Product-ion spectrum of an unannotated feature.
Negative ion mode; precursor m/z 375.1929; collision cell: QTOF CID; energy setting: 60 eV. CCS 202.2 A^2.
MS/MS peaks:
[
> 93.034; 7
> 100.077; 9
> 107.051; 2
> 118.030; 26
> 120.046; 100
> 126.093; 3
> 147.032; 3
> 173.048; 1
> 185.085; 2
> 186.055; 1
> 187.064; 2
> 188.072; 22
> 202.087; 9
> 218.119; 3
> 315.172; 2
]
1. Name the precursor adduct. [M-H]-
2. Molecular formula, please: C20H28N2O5
3. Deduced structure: COc1ccc(C(NC(=O)C2CCCN(C(=O)C(C)(C)C)C2)C(=O)O)cc1
